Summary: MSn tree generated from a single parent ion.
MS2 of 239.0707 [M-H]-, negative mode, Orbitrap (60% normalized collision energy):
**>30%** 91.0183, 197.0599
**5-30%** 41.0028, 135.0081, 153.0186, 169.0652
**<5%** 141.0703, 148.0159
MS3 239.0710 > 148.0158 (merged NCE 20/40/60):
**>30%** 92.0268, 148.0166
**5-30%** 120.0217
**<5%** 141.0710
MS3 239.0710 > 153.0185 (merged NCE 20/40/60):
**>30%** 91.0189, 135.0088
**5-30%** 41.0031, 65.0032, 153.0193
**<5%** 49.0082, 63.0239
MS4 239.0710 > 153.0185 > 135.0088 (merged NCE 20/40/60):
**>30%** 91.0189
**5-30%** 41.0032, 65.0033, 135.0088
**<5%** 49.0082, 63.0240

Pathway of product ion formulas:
C15H11O3- -(C7H7)-> C8H4O3-
FORMULA: C15H12O3
NAME: 7-hydroxyflavanone
SMILES: O=C1CC(c2ccccc2)Oc2cc(O)ccc21
